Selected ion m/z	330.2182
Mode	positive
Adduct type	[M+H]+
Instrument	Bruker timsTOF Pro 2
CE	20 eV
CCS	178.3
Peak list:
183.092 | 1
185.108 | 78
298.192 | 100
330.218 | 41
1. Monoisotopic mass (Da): 329.2103
2. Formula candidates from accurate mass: C10H29FN7O2P (+1.5 ppm), C19H27N3O2 (+1.8 ppm), C15H23N9 (+10.0 ppm); 20 CHNOPSFCl formulas within 10 ppm
3. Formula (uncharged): C19H27N3O2
4. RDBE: 8
5. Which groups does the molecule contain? methoxy, secondary amine, aniline nitrogen, nitrile, benzene ring, piperidine
6. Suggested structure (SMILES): COC1(CNC2CCCN(c3ccccc3C#N)C2)CCOCC1
